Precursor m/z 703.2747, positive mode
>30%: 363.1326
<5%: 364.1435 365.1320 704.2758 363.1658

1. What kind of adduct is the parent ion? [2M+Na]+
2. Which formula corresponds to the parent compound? C19H20N2O4
3. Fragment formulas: 363.1326 C19H20N2NaO4+
4. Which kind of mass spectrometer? Bruker timsTOF Pro 2
5. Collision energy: 20 eV
6. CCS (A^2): 267.5
